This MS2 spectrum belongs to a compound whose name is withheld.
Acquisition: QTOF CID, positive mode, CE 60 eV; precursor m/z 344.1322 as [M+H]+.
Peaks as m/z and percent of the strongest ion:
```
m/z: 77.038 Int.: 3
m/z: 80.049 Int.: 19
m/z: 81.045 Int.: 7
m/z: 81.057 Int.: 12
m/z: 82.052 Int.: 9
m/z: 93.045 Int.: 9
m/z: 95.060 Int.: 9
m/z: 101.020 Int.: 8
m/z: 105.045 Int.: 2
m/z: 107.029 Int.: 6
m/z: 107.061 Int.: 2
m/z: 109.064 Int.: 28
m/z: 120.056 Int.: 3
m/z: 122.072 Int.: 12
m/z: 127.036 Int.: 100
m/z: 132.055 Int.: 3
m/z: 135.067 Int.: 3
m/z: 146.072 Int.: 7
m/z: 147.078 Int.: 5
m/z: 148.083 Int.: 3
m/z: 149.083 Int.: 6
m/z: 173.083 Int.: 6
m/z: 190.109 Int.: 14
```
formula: C17H15F2N5O
smiles: Cc1ccc(-n2nc(C)cc2NC(=O)Cc2cc(F)ccc2F)nn1
